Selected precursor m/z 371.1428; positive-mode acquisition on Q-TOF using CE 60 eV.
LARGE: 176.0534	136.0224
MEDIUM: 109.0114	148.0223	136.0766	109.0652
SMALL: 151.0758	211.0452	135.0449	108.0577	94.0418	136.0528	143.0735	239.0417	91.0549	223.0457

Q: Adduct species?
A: [M+H]+
Q: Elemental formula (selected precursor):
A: C20H23N2O3S+
Q: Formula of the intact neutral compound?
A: C20H22N2O3S
Q: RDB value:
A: 11
Q: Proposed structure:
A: C(=O)(NC(C)(C)c1nc2ccccc2s1)C(OC)c1cccc(OC)c1
